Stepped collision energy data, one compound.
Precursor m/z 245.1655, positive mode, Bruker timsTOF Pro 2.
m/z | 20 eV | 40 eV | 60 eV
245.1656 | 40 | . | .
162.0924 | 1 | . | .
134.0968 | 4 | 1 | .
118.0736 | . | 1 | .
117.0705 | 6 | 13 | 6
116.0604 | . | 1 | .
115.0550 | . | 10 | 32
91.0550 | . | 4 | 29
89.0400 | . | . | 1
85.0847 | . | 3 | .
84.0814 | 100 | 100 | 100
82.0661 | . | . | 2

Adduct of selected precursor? [M+H]+. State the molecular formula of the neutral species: C15H20N2O. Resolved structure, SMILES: O=C(NCC1Cc2ccccc21)C1CCCCN1.
